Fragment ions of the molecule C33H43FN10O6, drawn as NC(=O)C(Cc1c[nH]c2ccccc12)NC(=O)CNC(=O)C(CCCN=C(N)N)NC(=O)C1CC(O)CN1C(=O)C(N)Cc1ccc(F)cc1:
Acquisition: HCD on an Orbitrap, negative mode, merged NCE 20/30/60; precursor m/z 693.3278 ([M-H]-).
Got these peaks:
Product m/z & norm. int. \\
693.326 & 100 \\
95.025 & 65 \\
415.220 & 61 \\
130.062 & 55 \\
286.162 & 47 \\
450.225 & 38 \\
243.145 & 33 \\
528.268 & 22 \\
373.197 & 22 \\
225.135 & 22 \\
268.151 & 21 \\
112.051 & 21 \\
226.130 & 21 \\
651.306 & 17 \\
564.269 & 15 \\
130.098 & 13 \\
